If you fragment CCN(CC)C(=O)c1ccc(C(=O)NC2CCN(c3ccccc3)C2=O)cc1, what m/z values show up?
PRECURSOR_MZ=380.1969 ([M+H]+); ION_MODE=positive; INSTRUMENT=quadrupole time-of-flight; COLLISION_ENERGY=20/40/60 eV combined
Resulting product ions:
**Strong (> 30 %)** 204.102 [C12H14NO2+]
**Medium (5–30 %)** 380.198 [C22H26N3O3+] 105.034 [C7H5O+] 160.076 [C10H10NO+] 362.187 [C22H24N3O2+] 77.039 [C6H5+] 105.071 [C8H9+] 148.113 [C10H14N+]
**Weak (≤ 5 %)** 104.026 147.068 [C9H9NO+] 132.081 [C9H10N+] 203.119 [C12H15N2O+]
CCS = 205.7
